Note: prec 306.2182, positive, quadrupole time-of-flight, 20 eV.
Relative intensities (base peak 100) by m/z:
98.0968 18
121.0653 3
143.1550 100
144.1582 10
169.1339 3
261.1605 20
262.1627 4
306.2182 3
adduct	[M+H]+
precursor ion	C17H28N3O2+
fragments	261.1605 C15H21N2O2+; 143.1550 C8H19N2+; 98.0968 C6H12N+
formula	C17H27N3O2
rdbe	6
groups	methoxy; tertiary amine; urea; benzene ring; piperidine
name	2-[(dimethylamino)methyl]-N-[(2-methoxyphenyl)methyl]piperidine-1-carboxamide
smiles	COc1ccccc1CNC(=O)N1CCCCC1CN(C)C
